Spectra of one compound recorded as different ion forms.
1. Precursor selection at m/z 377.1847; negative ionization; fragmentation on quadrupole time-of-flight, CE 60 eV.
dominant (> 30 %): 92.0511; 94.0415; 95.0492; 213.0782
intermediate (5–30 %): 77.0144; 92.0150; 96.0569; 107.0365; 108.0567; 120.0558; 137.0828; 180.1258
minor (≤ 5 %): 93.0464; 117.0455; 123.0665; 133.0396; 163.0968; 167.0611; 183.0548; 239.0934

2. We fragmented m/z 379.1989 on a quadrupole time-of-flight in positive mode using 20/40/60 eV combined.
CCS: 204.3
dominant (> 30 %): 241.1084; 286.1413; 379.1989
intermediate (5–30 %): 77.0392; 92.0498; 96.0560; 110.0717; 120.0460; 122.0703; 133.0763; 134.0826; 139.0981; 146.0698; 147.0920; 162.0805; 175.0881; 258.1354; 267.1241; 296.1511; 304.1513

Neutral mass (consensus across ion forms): 378.1920 from 377.1847 as [M-H]-, 378.1916 from 379.1989 as [M+H]+
What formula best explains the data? C19H22N8O. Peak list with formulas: from the [M-H]- precursor, 213.0782 C11H9N4O-; 180.1258 C8H14N5-; 96.0569 C4H6N3-; 94.0415 C4H4N3-; 92.0511 C6H6N-. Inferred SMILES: Cc1nc(CN2CCN(c3ccc(C(=O)Nc4ccccc4)nn3)CC2)n[nH]1.
